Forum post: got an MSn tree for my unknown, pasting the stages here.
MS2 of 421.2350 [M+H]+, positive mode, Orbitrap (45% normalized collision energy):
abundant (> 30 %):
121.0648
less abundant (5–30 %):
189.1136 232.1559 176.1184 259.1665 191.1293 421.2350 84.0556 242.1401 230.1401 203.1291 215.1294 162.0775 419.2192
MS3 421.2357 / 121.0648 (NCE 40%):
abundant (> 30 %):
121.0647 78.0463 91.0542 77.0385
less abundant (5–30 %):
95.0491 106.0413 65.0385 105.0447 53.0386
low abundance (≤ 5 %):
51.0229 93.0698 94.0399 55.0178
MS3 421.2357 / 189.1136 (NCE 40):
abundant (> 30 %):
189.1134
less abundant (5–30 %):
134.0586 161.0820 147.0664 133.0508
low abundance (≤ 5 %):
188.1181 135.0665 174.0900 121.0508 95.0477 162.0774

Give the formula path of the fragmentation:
C23H29N6O2+, minus C15H20N6O gives C8H9O+
Formula: C23H28N6O2
Name: 3-(4-METHOXYPHENYL)-N-{1-[5-(4-METHYLPIPERIDIN-1-YL)PYRIMIDIN-4-YL]-1H-PYRAZOL-4-YL}PROPANAMIDE
Smiles: COc1ccc(CCC(=O)Nc2cnn(-c3ncncc3N3CCC(C)CC3)c2)cc1
